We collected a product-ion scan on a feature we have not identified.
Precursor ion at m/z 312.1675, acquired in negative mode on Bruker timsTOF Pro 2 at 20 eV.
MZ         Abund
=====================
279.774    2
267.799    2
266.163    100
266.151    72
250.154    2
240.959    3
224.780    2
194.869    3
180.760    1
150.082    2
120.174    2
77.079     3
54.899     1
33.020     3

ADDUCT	[M+HCOO]-
FORMULA	C12H21N5O2
SMILES	c1(=O)[nH]nc(CNC(=O)NC2CCC(C)CC2)n1C
